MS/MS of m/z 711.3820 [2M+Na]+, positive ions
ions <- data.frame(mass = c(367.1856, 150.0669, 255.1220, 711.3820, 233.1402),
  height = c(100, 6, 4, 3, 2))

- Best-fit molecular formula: C17H24N6O2
- Assign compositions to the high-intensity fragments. 367.1856 C17H24N6NaO2+, 255.1220 C12H16N4NaO+, 150.0669 C7H8N3O+
- Give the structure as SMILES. CC(C)c1nc(C2(NC(=O)c3cnc(N(C)C)cn3)CCCC2)no1
- Which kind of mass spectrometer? Bruker timsTOF Pro 2
- Collision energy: 20/40/60 eV combined
- CCS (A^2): 278.7
